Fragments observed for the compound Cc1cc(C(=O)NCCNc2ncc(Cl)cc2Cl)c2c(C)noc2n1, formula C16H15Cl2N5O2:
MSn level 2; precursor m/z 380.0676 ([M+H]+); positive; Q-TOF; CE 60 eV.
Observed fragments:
s [>30%]: 106.0292, 147.0559 [C8H7N2O+], 78.0341 [C5H4N+], 188.9986 [C7H7Cl2N2+] | m [5-30%]: 175.0506 [C9H7N2O2+], 153.0216 [C7H6ClN2+], 145.9566 [C5H2Cl2N+], 174.0667 [C9H8N3O+], 161.0348 [C8H5N2O2+], 162.9832 [C5H5Cl2N2+], 133.0404 [C7H5N2O+], 119.0606 [C7H7N2+], 161.9855, 105.0455 [C6H5N2+]
CCS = 190.1
